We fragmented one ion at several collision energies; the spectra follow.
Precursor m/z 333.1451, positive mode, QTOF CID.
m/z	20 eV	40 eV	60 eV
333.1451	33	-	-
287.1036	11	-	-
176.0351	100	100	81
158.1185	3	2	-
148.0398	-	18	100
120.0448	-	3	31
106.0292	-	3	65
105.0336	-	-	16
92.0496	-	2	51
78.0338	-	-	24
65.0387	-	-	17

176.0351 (C9H6NO3+) dominates at low energy and 148.0398 (C8H6NO2+) at high energy.
Precursor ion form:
[M+H]+
Annotate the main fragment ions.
287.1036 C15H15N2O4+; 176.0351 C9H6NO3+; 148.0398 C8H6NO2+; 120.0448 C7H6NO+; 106.0292 C6H4NO+; 105.0336 C7H5O+; 92.0496 C6H6N+; 78.0338 C5H4N+
Formula:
C17H20N2O5
Annotated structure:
CCOC(=O)C1CCCN(C(=O)c2ccc3c(c2)OCC(=O)N3)C1
